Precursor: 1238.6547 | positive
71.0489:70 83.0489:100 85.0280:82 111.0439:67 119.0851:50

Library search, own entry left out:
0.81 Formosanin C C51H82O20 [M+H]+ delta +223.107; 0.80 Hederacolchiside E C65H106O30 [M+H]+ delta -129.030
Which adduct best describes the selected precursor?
[M+NH4]+
State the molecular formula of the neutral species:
C59H96O26
Product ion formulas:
111.0439 C6H7O2+; 85.0280 C4H5O2+; 83.0489 C5H7O+; 71.0489 C4H7O+
Biosynthetic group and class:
Terpenoids; Triterpenoids
Annotation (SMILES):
C1OC(OC2C(C)OC(OC3C(OC(=O)C45CCC(C)(C)CC4C4=CCC6C7(C)CC(O)C(OC8OC(C)C(O)C(O)C8O)C(C)(CO)C7CCC6(C)C4(C)CC5O)OC(C)C(O)C3O)C(O)C2O)C(O)C(OC2OC(C)C(O)C(O)C2O)C1O
Natural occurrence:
Bellis perennis, Aster bellidiastrum
Instrument:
Orbitrap ID-X
CE:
NCE 60%
